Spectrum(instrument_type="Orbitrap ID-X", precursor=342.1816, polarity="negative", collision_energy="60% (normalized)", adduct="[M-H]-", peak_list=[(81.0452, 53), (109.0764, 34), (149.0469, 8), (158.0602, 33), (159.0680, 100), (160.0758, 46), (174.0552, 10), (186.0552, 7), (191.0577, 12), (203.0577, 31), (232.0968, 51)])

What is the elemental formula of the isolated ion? C19H24N3O3-
Assign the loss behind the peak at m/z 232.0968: C6H10N2
Molecular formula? C19H25N3O3
What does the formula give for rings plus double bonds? 9
Can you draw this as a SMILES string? CCOC(=O)C1=C(C)NC2=C(C(=O)CCC2)C1c1cnn(CC)c1C
